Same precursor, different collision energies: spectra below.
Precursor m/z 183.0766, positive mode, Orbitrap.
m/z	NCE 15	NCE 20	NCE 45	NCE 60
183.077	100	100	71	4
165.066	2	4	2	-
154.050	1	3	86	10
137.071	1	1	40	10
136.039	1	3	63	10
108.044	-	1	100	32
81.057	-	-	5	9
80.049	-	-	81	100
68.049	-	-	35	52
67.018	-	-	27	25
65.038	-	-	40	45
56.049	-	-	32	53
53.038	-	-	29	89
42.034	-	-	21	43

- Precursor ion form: [M+H]+
- Deduce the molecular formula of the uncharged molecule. C8H10N2O3
- SMILES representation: Cc1nn(C)c(=O)c(C(=O)O)c1C
